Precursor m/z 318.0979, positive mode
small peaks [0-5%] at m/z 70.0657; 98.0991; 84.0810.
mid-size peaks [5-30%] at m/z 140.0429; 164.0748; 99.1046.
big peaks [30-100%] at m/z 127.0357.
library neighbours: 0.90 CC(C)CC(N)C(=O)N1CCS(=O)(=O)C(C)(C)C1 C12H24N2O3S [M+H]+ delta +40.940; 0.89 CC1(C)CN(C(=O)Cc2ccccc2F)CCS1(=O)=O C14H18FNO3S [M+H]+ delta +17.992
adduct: [M+H]+
neutral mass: 317.0897
candidate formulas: C9H21ClN3O5P (-0.4 ppm), C12H12ClN9 (+0.6 ppm), C14H17F2NO3S (+2.8 ppm), C11H16ClF4N3O (-3.7 ppm), C10H24NO4PS2 (+6.9 ppm); 54 CHNOPSFCl formulas within 10 ppm
formula: C14H17F2NO3S
fragments: 164.0748 C6H14NO2S+; 127.0357 C7H5F2+; 99.1046 C6H13N+; 70.0657 C4H8N+
smiles: CC1(C)CN(C(=O)Cc2cc(F)ccc2F)CCS1(=O)=O
name: 4-[2-(2,5-difluorophenyl)acetyl]-2,2-dimethyl-1lambda6-thiomorpholine-1,1-dione
instrument: Bruker timsTOF Pro 2
collision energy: 40 eV
ccs: 166.4
